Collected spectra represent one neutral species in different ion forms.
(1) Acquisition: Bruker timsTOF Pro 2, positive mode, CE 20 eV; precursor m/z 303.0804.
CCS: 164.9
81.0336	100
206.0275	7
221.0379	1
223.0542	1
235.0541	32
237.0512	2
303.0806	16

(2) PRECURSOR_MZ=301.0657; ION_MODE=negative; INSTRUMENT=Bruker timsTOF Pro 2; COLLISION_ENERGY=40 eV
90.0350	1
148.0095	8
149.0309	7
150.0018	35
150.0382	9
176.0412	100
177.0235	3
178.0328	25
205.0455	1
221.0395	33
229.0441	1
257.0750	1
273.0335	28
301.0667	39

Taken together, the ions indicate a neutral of 302.0731 from 303.0804 as [M+H]+, 302.0730 from 301.0657 as [M-H]-.
- Elemental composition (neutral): C15H14N2O3S
- Which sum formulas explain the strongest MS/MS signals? from the [M+H]+ precursor, 235.0541 C11H11N2O2S+, 206.0275 C10H8NO2S+, 81.0336 C5H5O+
- SMILES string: O=c1[nH]c2sc3c(c2c(=O)n1Cc1ccco1)CCCC3
